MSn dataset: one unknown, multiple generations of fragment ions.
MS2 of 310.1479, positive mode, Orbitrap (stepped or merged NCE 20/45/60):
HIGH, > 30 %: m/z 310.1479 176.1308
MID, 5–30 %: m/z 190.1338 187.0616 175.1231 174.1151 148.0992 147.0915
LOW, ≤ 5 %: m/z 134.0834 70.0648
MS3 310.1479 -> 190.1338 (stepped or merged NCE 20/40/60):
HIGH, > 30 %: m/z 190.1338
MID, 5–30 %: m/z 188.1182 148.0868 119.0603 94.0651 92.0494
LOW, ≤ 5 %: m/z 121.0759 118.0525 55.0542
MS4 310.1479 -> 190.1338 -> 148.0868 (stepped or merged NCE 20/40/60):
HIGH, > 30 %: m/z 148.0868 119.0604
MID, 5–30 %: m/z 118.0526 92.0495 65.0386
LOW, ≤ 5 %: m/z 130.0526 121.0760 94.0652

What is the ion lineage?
C14H18F2N5O+ -(C3H2F2N2O)-> C11H16N3+ -(C3H6)-> C8H10N3+
Which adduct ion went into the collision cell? [M+H]+
What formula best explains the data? C14H17F2N5O
Structural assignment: n1nc(C(F)F)oc1NCc1cc(C)nc(N2CCCC2)c1
